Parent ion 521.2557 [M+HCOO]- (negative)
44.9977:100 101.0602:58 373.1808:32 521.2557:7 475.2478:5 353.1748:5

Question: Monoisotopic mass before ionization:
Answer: 476.2574
Question: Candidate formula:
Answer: C27H37FO6
Question: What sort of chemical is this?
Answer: Lipids and lipid-like molecules > Steroids and steroid derivatives > Hydroxysteroids
Question: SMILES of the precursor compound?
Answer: CCCCC(=O)OC1(C(=O)CO)C(C)CC2C3CCC4=CC(=O)C=CC4(C)C3(F)C(O)CC21C
Question: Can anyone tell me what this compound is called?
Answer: Betamethasone valerate
Question: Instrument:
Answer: Orbitrap ID-X
Question: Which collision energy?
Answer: NCE 20
